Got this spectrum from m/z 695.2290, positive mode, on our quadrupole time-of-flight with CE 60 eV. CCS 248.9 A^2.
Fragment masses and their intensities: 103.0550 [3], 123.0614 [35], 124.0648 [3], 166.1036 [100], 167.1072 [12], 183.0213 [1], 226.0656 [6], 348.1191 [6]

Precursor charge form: [2M+H]+
What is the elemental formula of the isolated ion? C34H37F2N6O4S2+
Formula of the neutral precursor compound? C17H18FN3O2S
RDBE: 10
Molecular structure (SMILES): CN(CCc1ccc(F)cc1)CC1=Nc2ccccc2S(=O)(=O)N1
